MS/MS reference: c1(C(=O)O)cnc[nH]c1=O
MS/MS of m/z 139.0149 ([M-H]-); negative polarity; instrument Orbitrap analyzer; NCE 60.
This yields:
moz=41.003 h=66
moz=41.998 h=21 annotation=CNO-
moz=95.025 h=100 annotation=C4H3N2O-
